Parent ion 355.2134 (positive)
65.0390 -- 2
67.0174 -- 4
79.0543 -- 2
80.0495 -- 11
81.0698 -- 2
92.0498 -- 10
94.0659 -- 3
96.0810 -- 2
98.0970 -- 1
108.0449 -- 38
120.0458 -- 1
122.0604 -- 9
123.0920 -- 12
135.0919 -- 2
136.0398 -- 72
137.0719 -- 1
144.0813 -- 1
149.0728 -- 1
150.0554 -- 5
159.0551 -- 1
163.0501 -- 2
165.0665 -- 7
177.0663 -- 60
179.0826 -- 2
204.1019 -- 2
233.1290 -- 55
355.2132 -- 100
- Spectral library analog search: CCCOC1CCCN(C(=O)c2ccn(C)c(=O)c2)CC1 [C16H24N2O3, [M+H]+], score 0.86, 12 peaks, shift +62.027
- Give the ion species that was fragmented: [M+H]+
- What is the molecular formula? C20H26N4O2
- Can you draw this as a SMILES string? Cc1cc(C(=O)N2CCCC(N(C)Cc3ccccn3)CC2)cc(O)n1
- MS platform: Bruker timsTOF Pro 2
- CE: 20/40/60 eV combined
- Collision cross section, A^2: 183.5
